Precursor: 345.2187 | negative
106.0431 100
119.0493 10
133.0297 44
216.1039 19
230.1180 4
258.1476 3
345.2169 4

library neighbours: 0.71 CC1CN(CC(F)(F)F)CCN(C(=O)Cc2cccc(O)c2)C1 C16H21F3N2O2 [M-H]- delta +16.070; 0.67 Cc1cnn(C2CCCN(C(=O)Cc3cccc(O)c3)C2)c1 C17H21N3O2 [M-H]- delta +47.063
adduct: [M-H]-
neutral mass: 346.2256
formula: C20H30N2O3
smiles: O=C(Cc1cccc(O)c1)N1CCC(CCCN2CCOCC2)CC1
instrument: Bruker timsTOF Pro 2
collision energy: 60 eV
ccs: 184.7
